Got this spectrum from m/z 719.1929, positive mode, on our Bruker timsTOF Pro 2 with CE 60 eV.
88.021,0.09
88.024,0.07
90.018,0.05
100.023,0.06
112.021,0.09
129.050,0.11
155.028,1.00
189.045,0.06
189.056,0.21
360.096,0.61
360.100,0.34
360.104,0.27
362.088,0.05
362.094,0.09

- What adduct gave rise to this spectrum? [2M+H]+
- Give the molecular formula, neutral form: C15H16F3N3O2S
- Assigned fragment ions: 112.021 C5H6NS+
- Groups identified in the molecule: urea, benzene ring, thiazole, trifluoromethyl
- SMILES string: Cc1ncc(CNC(=O)NC(C)c2ccc(OC(F)(F)F)cc2)s1
